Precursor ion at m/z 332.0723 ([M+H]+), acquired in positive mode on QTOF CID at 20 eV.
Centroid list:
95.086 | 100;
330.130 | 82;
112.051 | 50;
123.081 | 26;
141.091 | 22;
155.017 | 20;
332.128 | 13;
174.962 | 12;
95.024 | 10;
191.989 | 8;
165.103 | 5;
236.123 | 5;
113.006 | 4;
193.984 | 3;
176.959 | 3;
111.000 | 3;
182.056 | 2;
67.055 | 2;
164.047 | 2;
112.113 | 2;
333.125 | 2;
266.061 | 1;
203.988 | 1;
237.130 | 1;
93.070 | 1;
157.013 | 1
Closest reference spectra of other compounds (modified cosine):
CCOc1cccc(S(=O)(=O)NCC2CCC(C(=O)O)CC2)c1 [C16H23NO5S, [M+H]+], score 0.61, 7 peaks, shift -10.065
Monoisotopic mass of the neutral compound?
331.0645
From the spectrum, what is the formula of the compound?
C14H18ClNO4S
SMILES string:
O=C(O)C1CCC(CNS(=O)(=O)c2ccc(Cl)cc2)CC1
